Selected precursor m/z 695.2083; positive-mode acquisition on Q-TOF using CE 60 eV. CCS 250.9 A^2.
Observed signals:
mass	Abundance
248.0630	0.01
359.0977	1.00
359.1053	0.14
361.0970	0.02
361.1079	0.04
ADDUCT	[2M+Na]+
NEUTRAL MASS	336.1086
FORMULA	C17H15F3N2O2
